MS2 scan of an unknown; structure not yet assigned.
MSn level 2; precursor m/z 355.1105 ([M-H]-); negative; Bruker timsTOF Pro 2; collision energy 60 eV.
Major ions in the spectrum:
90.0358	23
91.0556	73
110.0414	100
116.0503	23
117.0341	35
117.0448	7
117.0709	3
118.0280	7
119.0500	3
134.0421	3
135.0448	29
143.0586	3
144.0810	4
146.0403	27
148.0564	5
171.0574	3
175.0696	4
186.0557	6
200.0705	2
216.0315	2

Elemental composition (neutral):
C19H17FN2O4
Structure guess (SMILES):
OC(=O)c1cccc(CC(=O)NC2CCN(c3ccccc3F)C2=O)c1
